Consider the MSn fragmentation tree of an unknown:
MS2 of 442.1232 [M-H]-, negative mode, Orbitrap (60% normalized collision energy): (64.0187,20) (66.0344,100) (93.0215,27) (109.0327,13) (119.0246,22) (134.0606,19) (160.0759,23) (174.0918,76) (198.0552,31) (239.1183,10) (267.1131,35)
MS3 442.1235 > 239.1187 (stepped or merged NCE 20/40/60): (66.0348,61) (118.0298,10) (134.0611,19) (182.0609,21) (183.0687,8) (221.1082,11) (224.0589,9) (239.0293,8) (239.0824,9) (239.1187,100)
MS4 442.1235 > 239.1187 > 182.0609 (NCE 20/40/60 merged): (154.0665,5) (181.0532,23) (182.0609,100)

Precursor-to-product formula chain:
C22H21FN3O4S- -(C7H6FNO3S)-> C15H15N2O- -(C3H7N)-> C12H8NO-
1. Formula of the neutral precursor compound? C22H22FN3O4S
2. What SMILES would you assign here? COc1ccc(CN(C(=O)c2cc(S(=O)(=O)Nc3ccccc3F)c[nH]2)C2CC2)cc1
